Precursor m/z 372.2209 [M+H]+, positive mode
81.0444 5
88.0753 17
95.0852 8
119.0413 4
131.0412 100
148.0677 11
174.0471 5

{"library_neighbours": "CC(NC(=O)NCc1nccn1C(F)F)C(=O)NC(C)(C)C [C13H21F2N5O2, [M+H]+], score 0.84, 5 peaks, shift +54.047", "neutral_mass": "371.2133", "formula": "C17H27F2N5O2", "precursor_ion": "C17H28F2N5O2+", "fragments": "148.0677 C5H8F2N3+, 131.0412 C5H5F2N2+, 88.0753 C4H10NO+", "smiles": "N(CC1(N2CCOCC2)CCCCC1)C(=O)NCc1nccn1C(F)F", "instrument": "Orbitrap ID-X", "collision_energy": "NCE 60"}
